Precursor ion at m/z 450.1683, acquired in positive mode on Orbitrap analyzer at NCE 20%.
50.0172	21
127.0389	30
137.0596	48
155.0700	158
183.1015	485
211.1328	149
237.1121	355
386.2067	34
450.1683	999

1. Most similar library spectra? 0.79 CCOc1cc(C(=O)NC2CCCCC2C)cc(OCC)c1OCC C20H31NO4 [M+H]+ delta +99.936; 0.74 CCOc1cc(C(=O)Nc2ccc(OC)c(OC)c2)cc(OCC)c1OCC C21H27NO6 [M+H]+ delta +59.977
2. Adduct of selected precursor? [M+H]+
3. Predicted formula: C21H27N3O6S
4. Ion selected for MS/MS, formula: C21H28N3O6S+
5. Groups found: amide, aniline nitrogen, sulfonamide, benzene ring
6. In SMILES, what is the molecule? CN1c2ccc(NC(=O)c3cc(OCC)c(OCC)c(OCC)c3)cc2N(C)S1(=O)=O
